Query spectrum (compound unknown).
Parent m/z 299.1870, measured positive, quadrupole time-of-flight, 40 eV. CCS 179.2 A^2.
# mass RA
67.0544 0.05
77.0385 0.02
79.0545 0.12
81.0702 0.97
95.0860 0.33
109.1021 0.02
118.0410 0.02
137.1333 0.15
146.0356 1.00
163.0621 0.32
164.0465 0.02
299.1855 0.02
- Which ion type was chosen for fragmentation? [M+H]+
- What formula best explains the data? C17H22N4O
- What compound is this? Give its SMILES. CC1(C)C2CCC1(C)C(NC(=O)c1cn3cccnc3n1)C2
